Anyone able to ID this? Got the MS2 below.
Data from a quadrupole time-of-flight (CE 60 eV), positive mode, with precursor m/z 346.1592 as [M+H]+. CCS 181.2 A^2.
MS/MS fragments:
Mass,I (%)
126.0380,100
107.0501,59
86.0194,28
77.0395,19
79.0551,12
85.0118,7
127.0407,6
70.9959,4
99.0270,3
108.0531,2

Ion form [M+H]+; neutral M computed as 346.1592 - 1.0073 = 345.1519.
Formula: C18H23N3O2S, +2.4 ppm, RDBE 9 (one of 58 candidates at 10 ppm).
Fragment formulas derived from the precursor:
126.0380 C6H8NS+, loss of C12H16N2O2
107.0501 C7H7O+, loss of C11H17N3OS
79.0551 C6H7+, loss of C12H17N3O2S
77.0395 C6H5+, loss of C12H19N3O2S; phenyl
Explained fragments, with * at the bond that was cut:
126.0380 *Cc1nc(C)c(C)s1
107.0501 *Cc1ccccc1O*
79.0551 *c1ccccc1*
77.0395 *c1ccccc1*
The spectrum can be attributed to N-[(4,5-dimethyl-1,3-thiazol-2-yl)methyl]-2,2-dimethyl-2,3,4,5-tetrahydro-1,4-benzoxazepine-4-carboxamide, C18H23N3O2S, Cc1nc(CNC(=O)N2Cc3ccccc3OC(C)(C)C2)sc1C.
